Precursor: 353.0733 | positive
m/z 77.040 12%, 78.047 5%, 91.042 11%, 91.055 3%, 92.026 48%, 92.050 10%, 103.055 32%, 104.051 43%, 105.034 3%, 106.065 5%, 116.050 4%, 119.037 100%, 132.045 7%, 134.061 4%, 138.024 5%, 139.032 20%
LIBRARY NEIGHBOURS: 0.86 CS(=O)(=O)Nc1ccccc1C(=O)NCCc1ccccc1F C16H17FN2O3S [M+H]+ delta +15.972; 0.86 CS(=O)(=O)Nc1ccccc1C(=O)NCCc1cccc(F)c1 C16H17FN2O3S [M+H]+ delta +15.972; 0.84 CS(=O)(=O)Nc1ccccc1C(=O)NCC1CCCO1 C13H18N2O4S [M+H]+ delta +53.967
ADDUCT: [M+H]+
NEUTRAL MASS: 352.0648
FORMULA: C16H17ClN2O3S
FRAGMENTS: 139.032 C8H8Cl+, 104.051 C7H6N+, 103.055 C8H7+, 91.042 C6H5N+, 77.040 C6H5+
GROUPS: amide; aniline nitrogen; sulfonamide; benzene ring; aryl chloride
NAME: N-[2-(4-chlorophenyl)ethyl]-2-methanesulfonamidobenzamide
SMILES: CS(=O)(=O)Nc1ccccc1C(=O)NCCc1ccc(Cl)cc1
INSTRUMENT: Bruker timsTOF Pro 2
COLLISION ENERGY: 60 eV
